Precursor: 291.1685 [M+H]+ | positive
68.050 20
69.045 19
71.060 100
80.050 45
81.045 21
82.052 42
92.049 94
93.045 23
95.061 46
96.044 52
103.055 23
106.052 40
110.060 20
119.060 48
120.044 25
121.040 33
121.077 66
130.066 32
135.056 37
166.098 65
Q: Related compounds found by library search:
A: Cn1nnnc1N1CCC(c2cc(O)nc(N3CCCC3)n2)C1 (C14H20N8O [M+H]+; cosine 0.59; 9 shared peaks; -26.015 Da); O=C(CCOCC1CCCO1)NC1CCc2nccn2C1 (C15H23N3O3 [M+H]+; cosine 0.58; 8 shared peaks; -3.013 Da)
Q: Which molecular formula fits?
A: C12H18N8O
Q: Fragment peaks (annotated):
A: 166.098 C8H12N3O+, 121.077 C7H9N2+, 119.060 C7H7N2+
Q: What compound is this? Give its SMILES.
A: CN(C)c1nc(O)cc(C2CCN(c3nnnn3C)C2)n1
Q: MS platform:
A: Bruker timsTOF Pro 2
Q: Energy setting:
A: 60 eV
Q: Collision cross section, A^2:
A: 162.6
